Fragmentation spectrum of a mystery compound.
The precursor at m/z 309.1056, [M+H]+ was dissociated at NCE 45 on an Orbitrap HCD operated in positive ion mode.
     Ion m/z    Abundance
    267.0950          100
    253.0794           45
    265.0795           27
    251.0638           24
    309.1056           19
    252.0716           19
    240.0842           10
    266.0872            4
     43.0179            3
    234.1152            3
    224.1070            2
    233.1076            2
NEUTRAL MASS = 308.0983
FRAGMENTS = 267.0950 C16H15N2S+; 265.0795 C16H13N2S+; 253.0794 C15H13N2S+; 252.0716 C15H12N2S+; 251.0638 C15H11N2S+
FORMULA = C18H16N2OS
GROUPS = ketone, nitrile, thioether, benzene ring, pyridine
SMILES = CC(=O)CSc1nc2c(c(-c3ccccc3)c1C#N)CCC2
